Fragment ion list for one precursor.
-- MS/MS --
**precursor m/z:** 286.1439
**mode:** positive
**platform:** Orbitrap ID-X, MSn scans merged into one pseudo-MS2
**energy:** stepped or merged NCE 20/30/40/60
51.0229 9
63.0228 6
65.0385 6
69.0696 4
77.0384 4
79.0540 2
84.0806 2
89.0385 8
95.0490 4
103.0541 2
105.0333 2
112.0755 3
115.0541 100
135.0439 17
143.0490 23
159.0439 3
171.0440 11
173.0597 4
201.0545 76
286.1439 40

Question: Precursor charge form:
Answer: [M+H]+
Question: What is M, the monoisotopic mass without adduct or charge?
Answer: 285.1365
Question: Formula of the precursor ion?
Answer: C17H20NO3+
Question: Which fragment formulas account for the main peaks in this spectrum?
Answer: 201.0545 C12H9O3+; 143.0490 C10H7O+; 115.0541 C9H7+
Question: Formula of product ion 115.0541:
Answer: C9H7+
Question: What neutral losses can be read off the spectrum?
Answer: C5H11N (piperidine) to 201.0545
Question: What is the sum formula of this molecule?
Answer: C17H19NO3
Question: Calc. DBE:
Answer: 9
Question: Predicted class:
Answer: Alkaloids and derivatives
Question: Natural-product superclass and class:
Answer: Alkaloids / Lysine alkaloids / Piperidine alkaloids
Question: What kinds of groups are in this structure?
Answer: amide, benzene ring, piperidine
Question: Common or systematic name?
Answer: piperine
Question: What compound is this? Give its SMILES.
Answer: O=C(C=CC=Cc1ccc2c(c1)OCO2)N1CCCCC1
Question: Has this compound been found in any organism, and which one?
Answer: Piper nigrum, Piper longum, Piper retrofractum, among others
